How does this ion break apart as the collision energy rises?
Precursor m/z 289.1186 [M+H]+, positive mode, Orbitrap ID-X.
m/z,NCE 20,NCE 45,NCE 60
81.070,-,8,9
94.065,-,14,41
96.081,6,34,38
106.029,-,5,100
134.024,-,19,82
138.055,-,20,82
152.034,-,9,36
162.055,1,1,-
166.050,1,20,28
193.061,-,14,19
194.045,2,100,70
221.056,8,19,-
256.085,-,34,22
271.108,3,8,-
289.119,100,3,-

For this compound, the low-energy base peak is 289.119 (C15H17N2O4+) and the high-energy base peak is 106.029 (C6H4NO+).
Question: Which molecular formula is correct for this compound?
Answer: C15H16N2O4
Question: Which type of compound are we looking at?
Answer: Benzodiazepines / 1,4-benzodiazepines
Question: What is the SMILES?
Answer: CC=C1CC2C(=O)Nc3cc(O)c(OC)cc3C(=O)N2C1
Question: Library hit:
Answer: Oxotomaymycin
Question: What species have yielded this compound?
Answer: Streptomyces achromogenes
